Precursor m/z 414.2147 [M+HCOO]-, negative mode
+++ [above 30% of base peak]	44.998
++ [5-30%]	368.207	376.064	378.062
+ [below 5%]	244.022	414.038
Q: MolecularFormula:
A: C20H27N5O2
Q: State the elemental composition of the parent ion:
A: C21H28N5O4-
Q: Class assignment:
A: Organoheterocyclic compounds > Quinolines and derivatives > Quinolones and derivatives
Q: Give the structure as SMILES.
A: O=C1CCc2cc(OCCCCc3nnnn3C3CCCCC3)ccc2N1
Q: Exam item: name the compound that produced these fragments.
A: cilostazol
Q: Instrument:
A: Orbitrap ID-X
Q: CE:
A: NCE 15%
